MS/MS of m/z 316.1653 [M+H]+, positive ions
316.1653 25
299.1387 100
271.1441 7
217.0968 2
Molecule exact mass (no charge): 315.1583. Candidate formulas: C17H21N3O3 (-0.9 ppm), C14H25ClF3NO (+1.1 ppm), C8H23FN7O3P (-1.2 ppm), C10H21N9OS (-3.0 ppm); 17 CHNOPSFCl formulas within 5 ppm. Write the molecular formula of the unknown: C17H21N3O3. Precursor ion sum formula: C17H22N3O3+. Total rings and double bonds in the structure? 9. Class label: Organic acids and derivatives > Carboxylic acids and derivatives > Amino acids, peptides, and analogues. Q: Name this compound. 1-(1-benzyl-2,5-dioxopyrrolidin-3-yl)piperidine-4-carboxamide. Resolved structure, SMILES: C1(N2CCC(C(N)=O)CC2)CC(=O)N(Cc2ccccc2)C1=O. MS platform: Orbitrap ID-X. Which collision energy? 20% (normalized).
